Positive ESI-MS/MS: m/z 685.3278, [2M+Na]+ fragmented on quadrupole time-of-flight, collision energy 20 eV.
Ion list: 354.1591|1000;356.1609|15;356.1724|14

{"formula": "C18H22FN3O2"}
